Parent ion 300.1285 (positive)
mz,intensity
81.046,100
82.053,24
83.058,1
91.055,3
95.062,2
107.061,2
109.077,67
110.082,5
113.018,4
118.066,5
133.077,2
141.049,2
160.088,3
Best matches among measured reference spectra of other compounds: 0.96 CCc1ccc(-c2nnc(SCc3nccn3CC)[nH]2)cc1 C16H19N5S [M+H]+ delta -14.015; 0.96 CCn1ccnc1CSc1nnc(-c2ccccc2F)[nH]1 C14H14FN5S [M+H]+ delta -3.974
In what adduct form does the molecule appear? [M+H]+
Formula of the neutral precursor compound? C15H17N5S
Can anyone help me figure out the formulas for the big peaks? 160.088 C9H10N3+; 113.018 C4H5N2S+; 109.077 C6H9N2+; 82.053 C4H6N2+; 81.046 C4H5N2+
Resolved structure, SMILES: CCn1ccnc1CSc1nnc(-c2ccc(C)cc2)[nH]1
Compound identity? 3-{[(1-ethyl-1H-imidazol-2-yl)methyl]sulfanyl}-5-(4-methylphenyl)-4H-1,2,4-triazole
MS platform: Bruker timsTOF Pro 2
Which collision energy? 60 eV
Collision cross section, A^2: 172.9
